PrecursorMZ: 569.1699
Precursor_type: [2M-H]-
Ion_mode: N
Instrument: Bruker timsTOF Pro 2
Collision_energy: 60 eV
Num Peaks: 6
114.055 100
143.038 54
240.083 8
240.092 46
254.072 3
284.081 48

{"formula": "C12H16ClN3O3", "fragments": "284.081 C12H15ClN3O3-; 240.092 C11H15ClN3O-; 143.038 C6H8ClN2-; 114.055 C5H8NO2-", "smiles": "O=C(Cn1nc(C)c(Cl)c1C)N1CCC(C(=O)O)C1"}
